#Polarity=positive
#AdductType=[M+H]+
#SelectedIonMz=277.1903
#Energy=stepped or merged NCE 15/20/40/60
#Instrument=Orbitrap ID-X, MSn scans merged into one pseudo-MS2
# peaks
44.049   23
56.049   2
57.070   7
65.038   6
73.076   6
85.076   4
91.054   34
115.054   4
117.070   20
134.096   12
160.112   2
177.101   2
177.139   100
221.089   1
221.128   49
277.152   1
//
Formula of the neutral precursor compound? C16H24N2O2. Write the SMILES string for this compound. CC(C)(C)OC(=O)N1CCNCC1Cc1ccccc1. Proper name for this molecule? (S)-1-Boc-2-benzylpiperazine.
